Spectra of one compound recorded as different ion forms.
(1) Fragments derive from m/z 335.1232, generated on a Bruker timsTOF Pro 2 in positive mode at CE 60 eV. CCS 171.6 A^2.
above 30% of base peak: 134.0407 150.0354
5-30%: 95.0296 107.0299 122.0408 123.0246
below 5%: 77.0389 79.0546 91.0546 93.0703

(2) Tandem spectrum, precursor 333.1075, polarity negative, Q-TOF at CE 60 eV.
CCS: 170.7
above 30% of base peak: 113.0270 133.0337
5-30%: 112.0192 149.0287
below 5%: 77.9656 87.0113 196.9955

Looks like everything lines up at 334.1159 from 335.1232 as [M+H]+, 334.1148 from 333.1075 as [M-H]- neutral.
Molecular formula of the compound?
C17H19FN2O2S
Fragment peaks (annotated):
from the [M-H]- precursor, 113.0270 C8H3N-, 112.0192 C8H2N-
Structure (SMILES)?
O=S(=O)(c1c[nH]c2cccc(F)c12)N1CC2(CCC2)C1C1CC1
What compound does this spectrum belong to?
3-({1-cyclopropyl-2-azaspiro[3.3]heptan-2-yl}sulfonyl)-4-fluoro-1H-indole
